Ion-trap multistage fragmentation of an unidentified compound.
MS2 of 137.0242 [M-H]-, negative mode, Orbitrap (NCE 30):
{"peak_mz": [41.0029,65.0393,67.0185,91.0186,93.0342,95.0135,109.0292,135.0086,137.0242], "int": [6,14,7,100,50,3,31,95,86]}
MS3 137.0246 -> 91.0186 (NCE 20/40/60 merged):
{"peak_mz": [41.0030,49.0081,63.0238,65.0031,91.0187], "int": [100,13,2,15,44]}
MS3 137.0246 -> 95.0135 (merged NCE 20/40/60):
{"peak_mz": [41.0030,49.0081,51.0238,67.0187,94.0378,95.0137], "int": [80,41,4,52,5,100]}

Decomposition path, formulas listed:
C7H5O3- -(CH2O2)-> C6H3O-
C7H5O3- -(C2H2O)-> C5H3O2-
- Proposed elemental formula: C7H6O3
- Natural-product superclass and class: Shikimates and Phenylpropanoids / Phenolic acids (C6-C1)
- Connectivity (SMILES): O=Cc1ccc(O)cc1O
- Which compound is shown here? 2,4-DIHYDROXYBENZALDEHYDE
